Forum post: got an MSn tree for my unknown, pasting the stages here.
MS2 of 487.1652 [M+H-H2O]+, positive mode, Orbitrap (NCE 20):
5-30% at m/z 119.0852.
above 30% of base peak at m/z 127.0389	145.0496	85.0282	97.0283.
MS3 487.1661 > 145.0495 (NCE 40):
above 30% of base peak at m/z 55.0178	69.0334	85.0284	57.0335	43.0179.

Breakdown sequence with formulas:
C18H31O15+ -(C12H22O11)-> C6H9O4+
Question: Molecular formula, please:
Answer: C18H32O16
Question: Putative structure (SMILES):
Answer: OCC1OC(OC2C(O)C(CO)OC2(CO)OC2OC(CO)C(O)C(O)C2O)C(O)C(O)C1O
Question: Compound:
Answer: Melezitose
